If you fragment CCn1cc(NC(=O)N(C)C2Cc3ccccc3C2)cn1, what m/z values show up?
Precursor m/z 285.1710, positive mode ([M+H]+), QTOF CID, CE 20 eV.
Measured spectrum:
110.0351 <2%> "C4H4N3O+" | 117.0704 <10%> "C9H9+" | 138.0668 <100%> "C6H8N3O+" | 148.1126 <33%> "C10H14N+" | 169.1089 <3%> "C7H13N4O+" | 285.1711 <33%> "C16H21N4O+"
